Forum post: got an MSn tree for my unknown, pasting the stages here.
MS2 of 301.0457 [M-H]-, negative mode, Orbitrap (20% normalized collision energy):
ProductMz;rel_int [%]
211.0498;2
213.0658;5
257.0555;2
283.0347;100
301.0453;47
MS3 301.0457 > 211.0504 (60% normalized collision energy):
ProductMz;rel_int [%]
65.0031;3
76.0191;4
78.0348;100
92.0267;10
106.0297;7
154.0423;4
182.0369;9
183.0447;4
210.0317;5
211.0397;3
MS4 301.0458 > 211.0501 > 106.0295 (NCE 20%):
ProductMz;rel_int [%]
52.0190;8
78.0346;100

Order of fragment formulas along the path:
C14H9N2O6- -(C2H2O4)-> C12H7N2O2- -(C6H3NO)-> C6H4NO-
Question: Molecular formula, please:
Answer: C14H10N2O6
Question: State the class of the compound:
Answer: Organoheterocyclic compounds > Azobenzenes
Question: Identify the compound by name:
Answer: Olsalazine
Question: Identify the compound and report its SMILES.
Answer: c1(O)ccc(N=Nc2ccc(O)c(C(=O)O)c2)cc1C(=O)O
